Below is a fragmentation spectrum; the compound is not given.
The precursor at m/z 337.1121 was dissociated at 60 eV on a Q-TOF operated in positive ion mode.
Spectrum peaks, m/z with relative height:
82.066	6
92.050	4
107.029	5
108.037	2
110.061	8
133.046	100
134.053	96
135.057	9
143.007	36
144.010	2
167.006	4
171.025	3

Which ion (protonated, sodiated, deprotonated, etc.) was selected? [M+H]+. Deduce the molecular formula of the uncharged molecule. C17H18ClFN2O2. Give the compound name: N-[(1R,2S)-2-(4-chloro-3-fluorophenyl)cyclopropyl]-3-(3,5-dimethyl-1,2-oxazol-4-yl)propanamide. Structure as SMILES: Cc1noc(C)c1CCC(=O)NC1CC1c1ccc(Cl)c(F)c1.
